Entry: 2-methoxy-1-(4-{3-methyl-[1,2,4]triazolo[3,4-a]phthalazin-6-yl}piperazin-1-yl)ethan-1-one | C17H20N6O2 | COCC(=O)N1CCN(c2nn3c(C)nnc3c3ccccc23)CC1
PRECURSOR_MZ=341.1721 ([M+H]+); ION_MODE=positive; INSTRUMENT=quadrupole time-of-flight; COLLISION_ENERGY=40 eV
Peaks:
"M/Z","Relative intensity"
"157.0765","999"
"226.1090","921"
"281.1513","618"
"185.0828","551"
"341.1722","530"
"212.0931","458"
"269.1505","439"
"267.1341","432"
"266.1272","425"
"98.0843","380"
"183.0921","334"
"97.0761","267"
"155.0607","265"
"199.0983","232"
"238.1074","228"
"251.1037","212"
"283.1651","208"
"85.0758","207"
"70.0651","200"
"82.0648","193"
CCS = 170.5
